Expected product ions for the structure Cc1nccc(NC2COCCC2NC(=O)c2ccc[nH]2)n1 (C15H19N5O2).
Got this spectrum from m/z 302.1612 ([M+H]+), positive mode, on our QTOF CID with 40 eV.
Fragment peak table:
# ABUNDANT
110.0717, 168.1135, 192.1135, 209.1403
# LESS ABUNDANT
83.0498, 94.0293, 100.0763, 122.0718, 136.0873, 162.1031, 164.0824, 235.1196
